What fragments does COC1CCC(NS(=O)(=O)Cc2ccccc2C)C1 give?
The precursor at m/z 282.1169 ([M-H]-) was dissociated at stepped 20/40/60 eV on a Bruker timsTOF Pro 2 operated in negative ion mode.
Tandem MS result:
strong (>30%): 178.0539 282.1174
medium (5-30%): 63.9635 177.0466
weak (<5%): 64.9709 147.0357 159.0355
Collision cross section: 167.1
